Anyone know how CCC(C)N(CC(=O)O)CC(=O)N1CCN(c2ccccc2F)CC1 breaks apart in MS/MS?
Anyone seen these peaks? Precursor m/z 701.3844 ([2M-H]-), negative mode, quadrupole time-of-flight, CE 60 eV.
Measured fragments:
86.024	154
126.093	289
142.087	999
159.094	35
170.083	306
CCS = 261.4
